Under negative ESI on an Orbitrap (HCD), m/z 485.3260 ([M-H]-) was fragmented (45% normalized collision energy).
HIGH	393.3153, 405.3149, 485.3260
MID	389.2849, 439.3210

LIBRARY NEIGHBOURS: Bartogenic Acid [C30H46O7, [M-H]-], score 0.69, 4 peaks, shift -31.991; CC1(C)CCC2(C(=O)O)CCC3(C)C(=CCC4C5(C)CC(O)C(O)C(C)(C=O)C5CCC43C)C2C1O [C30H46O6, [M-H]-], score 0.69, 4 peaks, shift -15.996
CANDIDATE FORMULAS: C30H46O5 (-2.6 ppm), C34H46S (+2.6 ppm), C26H42N6O3 (+3.0 ppm), C23H46N6O3S (-4.0 ppm), C23H46ClF3N4O (+4.2 ppm); 40 CHNOPSFCl formulas within 5 ppm
FORMULA: C30H46O5
FRAGMENTS: 439.3210 C29H43O3-, 405.3149 C29H41O-, 393.3153 C28H41O-
NP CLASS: Terpenoids > Triterpenoids > Oleanane triterpenoids
GROUPS: carboxylic acid, aldehyde, alcohol
SMILES: CC1(C)CCC2(C(=O)O)C(O)CC3(C)C(=CCC4C5(C)CCC(O)C(C)(C=O)C5CCC43C)C2C1
NAME: Quillaic acid
MAIN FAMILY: Quillajaceae
